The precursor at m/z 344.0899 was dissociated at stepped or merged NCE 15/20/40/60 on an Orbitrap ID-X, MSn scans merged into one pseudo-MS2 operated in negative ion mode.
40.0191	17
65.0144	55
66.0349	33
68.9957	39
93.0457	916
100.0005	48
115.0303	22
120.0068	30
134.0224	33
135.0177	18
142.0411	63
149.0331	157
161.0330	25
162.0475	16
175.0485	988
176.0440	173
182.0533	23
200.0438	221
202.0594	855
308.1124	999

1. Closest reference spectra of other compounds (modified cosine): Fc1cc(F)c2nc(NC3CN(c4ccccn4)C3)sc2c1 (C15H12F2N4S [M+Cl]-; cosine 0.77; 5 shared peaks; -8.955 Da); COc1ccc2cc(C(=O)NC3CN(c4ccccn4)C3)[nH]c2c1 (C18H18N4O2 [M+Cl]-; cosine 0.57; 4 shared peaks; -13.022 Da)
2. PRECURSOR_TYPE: [M+Cl]-
3. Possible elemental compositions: C9H20N5O5P (+0.9 ppm), C14H14F3N5 (+1.2 ppm), C13H21F2NO3S (-1.7 ppm), C10H19F4NO5 (+1.8 ppm), C15H19NO6 (-2.4 ppm); 12 CHNOPSFCl formulas within 5 ppm
4. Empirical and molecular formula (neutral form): C14H14F3N5
5. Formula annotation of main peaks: 308.1124 C14H13F3N5-; 175.0485 C7H6F3N2-; 93.0457 C5H5N2-
6. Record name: 2-methyl-N-[1-(pyridin-2-yl)azetidin-3-yl]-6-(trifluoromethyl)pyrimidin-4-amine
7. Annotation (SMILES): Cc1nc(NC2CN(c3ccccn3)C2)cc(C(F)(F)F)n1
